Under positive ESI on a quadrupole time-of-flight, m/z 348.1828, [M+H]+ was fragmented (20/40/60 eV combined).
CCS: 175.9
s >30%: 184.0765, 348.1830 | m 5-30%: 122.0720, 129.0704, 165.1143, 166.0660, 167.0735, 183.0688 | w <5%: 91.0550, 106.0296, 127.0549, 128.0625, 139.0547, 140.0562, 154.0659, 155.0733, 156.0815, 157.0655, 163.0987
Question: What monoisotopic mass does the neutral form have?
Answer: 347.1746
Question: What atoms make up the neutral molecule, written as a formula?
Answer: C20H21N5O
Question: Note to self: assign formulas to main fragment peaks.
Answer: 184.0765 C12H10NO+; 167.0735 C12H9N+; 166.0660 C12H8N+; 165.1143 C8H13N4+; 156.0815 C11H10N+; 122.0720 C6H8N3+
Question: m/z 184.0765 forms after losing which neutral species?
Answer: C8H12N4
Question: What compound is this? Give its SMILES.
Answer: O=C(c1c[nH]cc1Cc1ccccc1)N1CCn2c(nnc2C2CC2)C1
